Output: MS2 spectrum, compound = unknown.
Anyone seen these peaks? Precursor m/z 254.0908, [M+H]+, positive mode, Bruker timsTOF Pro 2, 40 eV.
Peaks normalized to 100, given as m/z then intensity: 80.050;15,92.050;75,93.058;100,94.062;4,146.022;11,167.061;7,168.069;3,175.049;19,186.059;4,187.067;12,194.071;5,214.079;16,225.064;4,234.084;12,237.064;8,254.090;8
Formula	C12H10F3N3
Smiles	FC(F)(F)c1ccc(NCc2cccnc2)nc1
Name	N-[(pyridin-3-yl)methyl]-5-(trifluoromethyl)pyridin-2-amine
